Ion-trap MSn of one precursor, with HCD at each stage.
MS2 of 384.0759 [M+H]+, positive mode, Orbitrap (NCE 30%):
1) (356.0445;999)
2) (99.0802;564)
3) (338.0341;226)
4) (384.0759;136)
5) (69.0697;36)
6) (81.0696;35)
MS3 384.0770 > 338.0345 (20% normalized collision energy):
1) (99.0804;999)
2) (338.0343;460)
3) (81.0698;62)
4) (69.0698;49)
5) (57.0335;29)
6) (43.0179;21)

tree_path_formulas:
C18H20Cl2NO4+ -(C2H6O)-> C16H14Cl2NO3+
FORMULA	C18H19Cl2NO4
NAME	ethyl 5,7-dichloro-1-[(oxan-4-yl)methyl]-4-oxo-1,4-dihydroquinoline-3-carboxylate
SMILES	CCOC(=O)c1cn(CC2CCOCC2)c2cc(Cl)cc(Cl)c2c1=O
